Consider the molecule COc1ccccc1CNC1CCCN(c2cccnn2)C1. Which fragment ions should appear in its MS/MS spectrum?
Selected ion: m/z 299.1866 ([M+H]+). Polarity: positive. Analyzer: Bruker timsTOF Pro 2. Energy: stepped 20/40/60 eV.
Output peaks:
65.039: 4 / 77.039: 2 / 91.055: 100 / 93.070: 10 / 108.056: 6 / 120.056: 4 / 121.065: 72 / 134.072: 6 / 162.103: 26 / 299.188: 69
Ion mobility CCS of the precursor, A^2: 168.0
